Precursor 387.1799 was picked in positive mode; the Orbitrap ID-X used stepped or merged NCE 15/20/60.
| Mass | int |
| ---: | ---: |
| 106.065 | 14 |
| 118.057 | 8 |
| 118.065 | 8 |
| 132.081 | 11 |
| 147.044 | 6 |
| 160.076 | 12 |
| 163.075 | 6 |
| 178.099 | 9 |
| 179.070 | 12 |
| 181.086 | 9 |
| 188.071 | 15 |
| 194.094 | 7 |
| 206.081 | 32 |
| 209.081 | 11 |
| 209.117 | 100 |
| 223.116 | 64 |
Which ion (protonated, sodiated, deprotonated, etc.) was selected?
[M+H]+
Ion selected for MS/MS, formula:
C22H27O6+
MS2 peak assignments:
209.117 C12H17O3+, 209.081 C11H13O4+, 194.094 C11H14O3+, 181.086 C10H13O3+, 179.070 C10H11O3+, 178.099 C11H14O2+, 163.075 C10H11O2+, 147.044 C9H7O2+
What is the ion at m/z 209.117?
C12H17O3+
Interpret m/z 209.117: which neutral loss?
C10H10O3
MolecularFormula:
C22H26O6
What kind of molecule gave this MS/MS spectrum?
Phenylpropanoids and polyketides > Cinnamaldehydes
Functional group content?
aldehyde; methoxy; benzene ring
Give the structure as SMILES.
C(=O)C=Cc1ccc(OC(C)Cc2cc(OC)c(OC)c(OC)c2)c(OC)c1
